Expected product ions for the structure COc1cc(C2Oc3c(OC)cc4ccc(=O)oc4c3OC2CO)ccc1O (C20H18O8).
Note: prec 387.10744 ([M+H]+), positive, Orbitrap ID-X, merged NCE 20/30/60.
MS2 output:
strong (>30%): 130.04100 [C9H6O+] 131.04893 [C9H7O+] 147.04377 [C9H7O2+] 161.05956 [C10H9O2+] 162.06742 [C10H10O2+] 337.07046 [C19H13O6+] 387.10665 [C20H19O8+]
medium (5-30%): 102.04603 [C8H6+] 145.06455 [C10H9O+] 163.07518 [C10H11O2+] 207.02887 [C10H7O5+] 369.09605 [C20H17O7+]
